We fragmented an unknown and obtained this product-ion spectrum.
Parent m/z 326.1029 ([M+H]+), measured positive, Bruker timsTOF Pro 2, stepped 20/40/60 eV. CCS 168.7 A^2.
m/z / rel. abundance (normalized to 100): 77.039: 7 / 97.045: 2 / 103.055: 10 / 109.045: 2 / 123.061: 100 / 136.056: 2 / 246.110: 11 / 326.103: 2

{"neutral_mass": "325.0948", "precursor_ion": "C16H18F2NO2S+", "fragments": "246.110 C15H14F2N+; 123.061 C8H8F+; 103.055 C8H7+; 77.039 C6H5+", "diagnostic_ions": "109.045 = fluorobenzyl, 77.039 = phenyl", "formula": "C16H17F2NO2S", "rdbe": "8", "groups": "aniline nitrogen; benzene ring; aryl fluoride", "smiles": "Cc1ccc(F)cc1CNc1ccc(F)cc1CS(C)(=O)=O"}
